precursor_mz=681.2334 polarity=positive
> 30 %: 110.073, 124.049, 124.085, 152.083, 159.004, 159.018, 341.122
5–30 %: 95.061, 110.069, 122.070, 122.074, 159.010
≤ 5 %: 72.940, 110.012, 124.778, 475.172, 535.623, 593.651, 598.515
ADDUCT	[2M+H]+
FORMULA	C15H15F3N4O2
FRAGMENTS	341.122 C15H16F3N4O2+, 124.085 C6H10N3+, 124.049 C5H6N3O+
SMILES	CN(CC1OCCC1c1ncn[nH]1)C(=O)c1ccc(F)c(F)c1F
INSTRUMENT	Bruker timsTOF Pro 2
COLLISION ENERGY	60 eV
